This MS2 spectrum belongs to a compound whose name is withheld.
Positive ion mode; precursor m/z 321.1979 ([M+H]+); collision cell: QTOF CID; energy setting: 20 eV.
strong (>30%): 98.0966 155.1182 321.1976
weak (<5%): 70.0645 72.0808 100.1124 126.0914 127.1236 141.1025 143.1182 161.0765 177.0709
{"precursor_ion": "C18H26FN2O2+", "formula": "C18H25FN2O2", "groups": "amide; tertiary amine; benzene ring; aryl fluoride", "smiles": "CCN(CC(=O)NCC1CCOC1c1ccc(F)cc1)C1CC1"}
